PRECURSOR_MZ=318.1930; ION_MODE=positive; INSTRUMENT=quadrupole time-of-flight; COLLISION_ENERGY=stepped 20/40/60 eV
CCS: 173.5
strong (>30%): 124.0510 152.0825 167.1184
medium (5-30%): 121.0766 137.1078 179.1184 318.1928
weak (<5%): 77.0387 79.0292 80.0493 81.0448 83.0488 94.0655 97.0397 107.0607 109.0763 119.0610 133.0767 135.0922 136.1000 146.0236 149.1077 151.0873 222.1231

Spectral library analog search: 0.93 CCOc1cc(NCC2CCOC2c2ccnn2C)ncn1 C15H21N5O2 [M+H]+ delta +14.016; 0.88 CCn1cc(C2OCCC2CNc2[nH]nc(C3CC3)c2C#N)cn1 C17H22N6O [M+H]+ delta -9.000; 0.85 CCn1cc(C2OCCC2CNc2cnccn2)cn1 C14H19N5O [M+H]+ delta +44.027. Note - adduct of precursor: [M+H]+. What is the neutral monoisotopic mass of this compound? 317.1852. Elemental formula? C16H23N5O2. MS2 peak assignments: 179.1184 C10H15N2O+, 167.1184 C9H15N2O+, 152.0825 C7H10N3O+, 124.0510 C5H6N3O+, 121.0766 C7H9N2+. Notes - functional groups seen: pyrazole, pyrimidine. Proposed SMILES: CCOc1cc(NCC2CCOC2c2ccnn2CC)ncn1. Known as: 6-ethoxy-N-{[(2R,3S)-2-(1-ethyl-1H-pyrazol-5-yl)oxolan-3-yl]methyl}pyrimidin-4-amine.
